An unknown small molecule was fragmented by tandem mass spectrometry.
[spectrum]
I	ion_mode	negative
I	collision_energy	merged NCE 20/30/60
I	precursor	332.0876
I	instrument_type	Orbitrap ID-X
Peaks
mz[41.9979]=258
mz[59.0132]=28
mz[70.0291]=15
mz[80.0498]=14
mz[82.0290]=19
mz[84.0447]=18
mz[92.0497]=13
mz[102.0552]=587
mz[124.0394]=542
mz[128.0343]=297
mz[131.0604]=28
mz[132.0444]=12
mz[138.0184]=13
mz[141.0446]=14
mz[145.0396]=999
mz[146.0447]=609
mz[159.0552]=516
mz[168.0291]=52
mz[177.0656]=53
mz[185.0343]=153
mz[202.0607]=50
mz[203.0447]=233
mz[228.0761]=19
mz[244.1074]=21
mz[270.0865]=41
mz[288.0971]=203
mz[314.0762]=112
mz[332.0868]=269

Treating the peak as [M-H]- leaves a neutral of 332.0876 + 1.0073 = 333.0949 Da.
Within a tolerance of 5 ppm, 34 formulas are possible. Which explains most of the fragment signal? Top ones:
C13H17F2N3O3S -3.0 ppm, 96%
C15H15N3O6 -3.6 ppm, 100%
C11H11N9O4 +4.4 ppm, 92%
Anyone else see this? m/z 185.0343 fits C10H5N2O2- from C15H15N3O6 but nothing from C13H17F2N3O3S.
Fragment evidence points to C15H15N3O6; deviation -3.6 ppm, 10 rings plus double bonds.
What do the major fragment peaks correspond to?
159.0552 C9H7N2O-, loss of C6H7NO5
146.0447 C5H8NO4-, loss of C10H6N2O2
145.0396 C8H5N2O-, loss of C7H9NO5
124.0394 C6H6NO2-, loss of C9H8N2O4
102.0552 C4H8NO2-, loss of C11H6N2O4
Interpreted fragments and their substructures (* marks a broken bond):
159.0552 *Cn1cnc2ccccc2c1=O
146.0447 *NC(CCC(=O)O)C(=O)O
145.0396 *n1cnc2ccccc2c1=O
Record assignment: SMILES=O=C(O)CCC(NC(=O)Cn1cnc2ccccc2c1=O)C(=O)O; formula=C15H15N3O6
Structural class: Amino acids, peptides, and analogues
